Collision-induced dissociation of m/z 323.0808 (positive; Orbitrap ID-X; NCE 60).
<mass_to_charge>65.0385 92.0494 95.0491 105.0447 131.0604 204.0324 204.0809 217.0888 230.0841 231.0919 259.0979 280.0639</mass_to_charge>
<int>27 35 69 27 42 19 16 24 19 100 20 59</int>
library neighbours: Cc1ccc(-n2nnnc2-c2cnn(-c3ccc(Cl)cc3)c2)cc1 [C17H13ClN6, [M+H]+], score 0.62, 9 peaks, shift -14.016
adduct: [M+H]+
candidate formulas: C16H11ClN6 (+0.5 ppm), C10H12F2N4O6 (+3.2 ppm), C10H21ClFO6P (-4.1 ppm); 43 CHNOPSFCl formulas within 5 ppm
formula: C16H11ClN6
smiles: Clc1ccccc1-c1[nH]ncc1-c1nnnn1-c1ccccc1
